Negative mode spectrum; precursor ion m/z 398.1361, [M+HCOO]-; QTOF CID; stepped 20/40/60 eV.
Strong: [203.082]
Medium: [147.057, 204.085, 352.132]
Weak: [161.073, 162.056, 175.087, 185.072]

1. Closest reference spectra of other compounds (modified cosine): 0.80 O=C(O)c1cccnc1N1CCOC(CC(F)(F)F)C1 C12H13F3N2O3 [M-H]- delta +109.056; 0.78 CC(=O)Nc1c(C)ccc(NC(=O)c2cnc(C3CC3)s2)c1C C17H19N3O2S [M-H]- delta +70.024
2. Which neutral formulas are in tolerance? C19H19N3O4 (+1.0 ppm), C11H20F5N3O4 (+1.4 ppm), C12H16FN9O3 (+5.3 ppm); 69 CHNOPSFCl formulas within 10 ppm
3. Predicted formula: C19H19N3O4
4. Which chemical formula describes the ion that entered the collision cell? C20H20N3O6-
5. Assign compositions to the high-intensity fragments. 352.132 C19H18N3O4-, 203.082 C11H11N2O2-, 147.057 C8H7N2O-
6. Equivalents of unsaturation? 12
7. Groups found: amide, lactam, benzene ring, pyridine
8. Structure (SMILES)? CC(NC(=O)C1CC(=O)N(c2ccc3c(c2)OCO3)C1)c1ccccn1
